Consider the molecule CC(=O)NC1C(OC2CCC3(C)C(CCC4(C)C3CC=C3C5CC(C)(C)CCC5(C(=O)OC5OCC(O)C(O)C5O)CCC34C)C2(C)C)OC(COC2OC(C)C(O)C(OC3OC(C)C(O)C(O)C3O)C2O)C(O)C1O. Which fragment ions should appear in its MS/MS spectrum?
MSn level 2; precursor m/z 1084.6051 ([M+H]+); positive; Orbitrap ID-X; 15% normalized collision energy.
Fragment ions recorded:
MINOR	138.0552; 368.1563; 500.1978; 186.0766
INTERMEDIATE	482.1874; 168.0658; 222.0977; 350.1450
DOMINANT	336.1294; 354.1400; 204.0870
